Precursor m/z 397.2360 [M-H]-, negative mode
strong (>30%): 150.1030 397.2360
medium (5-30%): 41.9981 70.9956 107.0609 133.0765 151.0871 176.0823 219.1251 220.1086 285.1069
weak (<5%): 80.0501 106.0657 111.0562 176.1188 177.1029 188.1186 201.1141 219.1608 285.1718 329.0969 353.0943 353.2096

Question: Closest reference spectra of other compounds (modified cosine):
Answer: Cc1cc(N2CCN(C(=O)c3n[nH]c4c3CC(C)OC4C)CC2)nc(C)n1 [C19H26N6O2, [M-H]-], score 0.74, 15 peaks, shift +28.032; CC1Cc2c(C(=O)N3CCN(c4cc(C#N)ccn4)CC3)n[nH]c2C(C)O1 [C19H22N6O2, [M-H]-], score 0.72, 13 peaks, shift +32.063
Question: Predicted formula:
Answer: C21H30N6O2
Question: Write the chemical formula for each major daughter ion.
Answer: 176.0823 C9H10N3O-; 150.1030 C8H12N3-; 133.0765 C8H9N2-; 107.0609 C6H7N2-; 41.9981 CNO-
Question: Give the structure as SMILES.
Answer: Cc1cc(N2CCN(C(=O)c3n[nH]c4c3CC(C)OC4C)CC2)nc(C(C)C)n1
Question: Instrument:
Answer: Orbitrap ID-X
Question: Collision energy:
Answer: stepped or merged NCE 20/45/60
